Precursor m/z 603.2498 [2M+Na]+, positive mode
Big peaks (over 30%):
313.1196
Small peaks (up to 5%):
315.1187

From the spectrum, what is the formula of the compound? C12H22N2O4S. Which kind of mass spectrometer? Bruker timsTOF Pro 2. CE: 40 eV. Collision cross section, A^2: 229.5.
